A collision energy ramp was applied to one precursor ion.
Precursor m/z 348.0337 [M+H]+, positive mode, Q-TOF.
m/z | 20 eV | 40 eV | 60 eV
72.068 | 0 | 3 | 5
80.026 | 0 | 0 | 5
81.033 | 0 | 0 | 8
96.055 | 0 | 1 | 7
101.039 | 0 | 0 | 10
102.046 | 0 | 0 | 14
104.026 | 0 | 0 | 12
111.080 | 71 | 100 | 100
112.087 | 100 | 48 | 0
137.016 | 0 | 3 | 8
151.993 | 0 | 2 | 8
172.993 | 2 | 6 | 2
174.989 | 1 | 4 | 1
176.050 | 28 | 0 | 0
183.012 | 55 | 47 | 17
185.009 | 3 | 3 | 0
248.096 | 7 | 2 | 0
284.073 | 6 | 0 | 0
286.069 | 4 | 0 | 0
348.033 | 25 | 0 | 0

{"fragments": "112.087 C5H10N3+; 102.046 C8H6+; 101.039 C8H5+", "formula": "C13H15Cl2N3O2S", "smiles": "Clc1cc(C(C)S(=O)(=O)Cc2nnc(C)n2C)ccc1Cl"}
